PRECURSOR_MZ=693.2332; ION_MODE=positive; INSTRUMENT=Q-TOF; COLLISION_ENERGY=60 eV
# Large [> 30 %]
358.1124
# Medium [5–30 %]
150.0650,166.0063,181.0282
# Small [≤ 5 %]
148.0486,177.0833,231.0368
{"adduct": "[2M+Na]+", "formula": "C15H18FN5OS", "fragments": "166.0063 C9H2FNNa+", "smiles": "CCn1c(CSc2nncn2CCOC)nc2cc(F)ccc21", "name": "1-ethyl-5-fluoro-2-({[4-(2-methoxyethyl)-4H-1,2,4-triazol-3-yl]sulfanyl}methyl)-1H-1,3-benzodiazole"}
